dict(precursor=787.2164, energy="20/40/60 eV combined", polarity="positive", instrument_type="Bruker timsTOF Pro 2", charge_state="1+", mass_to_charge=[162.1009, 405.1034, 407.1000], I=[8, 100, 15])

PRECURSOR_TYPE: [2M+Na]+
What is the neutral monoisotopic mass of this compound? 382.1133
Molecular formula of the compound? C16H22N4O3S2
Structure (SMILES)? Cc1cc(NC(=O)NC2CC(C)S(=O)(=O)c3sccc32)nn1C(C)C
